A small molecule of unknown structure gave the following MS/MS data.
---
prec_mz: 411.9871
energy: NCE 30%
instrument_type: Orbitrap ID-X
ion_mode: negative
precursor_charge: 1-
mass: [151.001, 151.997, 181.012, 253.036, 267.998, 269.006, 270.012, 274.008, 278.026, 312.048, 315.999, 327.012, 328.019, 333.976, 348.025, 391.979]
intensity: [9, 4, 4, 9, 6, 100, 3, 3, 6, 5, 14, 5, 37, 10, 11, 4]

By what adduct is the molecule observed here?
[M-H]-
Exact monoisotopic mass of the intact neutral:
412.9959
Give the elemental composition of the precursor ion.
C17H12ClFNO4S2-
Any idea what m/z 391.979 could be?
C17H11ClNO4S2-
Formula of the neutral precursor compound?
C17H13ClFNO4S2
Best-matching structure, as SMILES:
COC(=O)c1sc2cccc(F)c2c1S(=O)(=O)Nc1ccc(C)c(Cl)c1
